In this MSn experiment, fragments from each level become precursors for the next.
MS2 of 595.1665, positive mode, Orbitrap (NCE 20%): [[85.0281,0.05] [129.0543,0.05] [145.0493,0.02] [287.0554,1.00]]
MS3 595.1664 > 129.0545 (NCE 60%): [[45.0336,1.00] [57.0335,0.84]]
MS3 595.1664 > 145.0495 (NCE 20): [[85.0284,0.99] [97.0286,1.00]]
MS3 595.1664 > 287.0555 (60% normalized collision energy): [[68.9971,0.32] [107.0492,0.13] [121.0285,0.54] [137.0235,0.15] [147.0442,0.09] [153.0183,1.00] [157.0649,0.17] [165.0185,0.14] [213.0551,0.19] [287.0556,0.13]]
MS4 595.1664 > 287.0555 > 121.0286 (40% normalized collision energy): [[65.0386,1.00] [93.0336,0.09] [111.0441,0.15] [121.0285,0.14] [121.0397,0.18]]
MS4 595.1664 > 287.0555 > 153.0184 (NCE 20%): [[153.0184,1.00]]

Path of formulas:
C27H31O15+ -(C21H22O12)-> C6H9O3+
C27H31O15+ -(C21H22O11)-> C6H9O4+
C27H31O15+ -(C12H20O9)-> C15H11O6+ -(C8H6O4)-> C7H5O2+
C27H31O15+ -(C12H20O9)-> C15H11O6+ -(C8H6O2)-> C7H5O4+
{"adduct": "[M+H]+", "formula": "C27H30O15", "name": "kaempferol-7-O-hexosyl(1-2)deoxyhexoside", "smiles": "CC1OC(OC2C(Oc3cc(O)c4c(=O)c(O)c(-c5ccc(O)cc5)oc4c3)OC(CO)C(O)C2O)C(O)C(O)C1O", "reported_from": "Camellia sinensis"}
